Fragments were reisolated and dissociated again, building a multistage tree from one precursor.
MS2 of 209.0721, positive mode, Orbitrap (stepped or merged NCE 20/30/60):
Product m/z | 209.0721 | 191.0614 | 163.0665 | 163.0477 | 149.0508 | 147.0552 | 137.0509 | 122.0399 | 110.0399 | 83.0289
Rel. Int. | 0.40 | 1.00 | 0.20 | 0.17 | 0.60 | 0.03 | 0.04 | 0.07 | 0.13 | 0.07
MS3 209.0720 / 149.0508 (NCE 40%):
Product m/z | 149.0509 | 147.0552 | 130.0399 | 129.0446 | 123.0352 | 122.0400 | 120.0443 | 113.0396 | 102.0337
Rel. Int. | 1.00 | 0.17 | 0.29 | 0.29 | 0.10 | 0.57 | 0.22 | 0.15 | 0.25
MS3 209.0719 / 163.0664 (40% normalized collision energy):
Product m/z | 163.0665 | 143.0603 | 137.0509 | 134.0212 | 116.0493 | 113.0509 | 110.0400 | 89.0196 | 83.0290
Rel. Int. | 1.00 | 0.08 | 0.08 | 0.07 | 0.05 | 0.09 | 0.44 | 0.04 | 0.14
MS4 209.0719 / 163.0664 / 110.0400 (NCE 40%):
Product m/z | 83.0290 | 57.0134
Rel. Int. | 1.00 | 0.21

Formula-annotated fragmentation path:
C10H10FN2O2+, minus C2H4O2 gives C8H6FN2+
C10H10FN2O2+, minus CH2O2 gives C9H8FN2+, minus C3H3N gives C6H5FN+
- Name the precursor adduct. [M+H]+
- So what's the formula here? C10H9FN2O2
- What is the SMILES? O=C(O)CCc1nc2c(F)cccc2[nH]1
- Which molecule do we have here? 3-(4-fluoro-1H-1,3-benzodiazol-2-yl)propanoic acid
